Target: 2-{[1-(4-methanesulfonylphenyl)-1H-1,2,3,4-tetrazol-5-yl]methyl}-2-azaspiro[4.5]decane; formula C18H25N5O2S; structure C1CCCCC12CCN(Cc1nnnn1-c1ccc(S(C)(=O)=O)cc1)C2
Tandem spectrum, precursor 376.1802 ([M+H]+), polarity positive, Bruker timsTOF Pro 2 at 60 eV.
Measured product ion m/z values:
79.056:3[C6H7+] 81.071:10[C6H9+] 109.102:19[C8H13+] 132.069:3 152.144:100[C10H18N+]
Ion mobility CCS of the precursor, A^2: 202.4
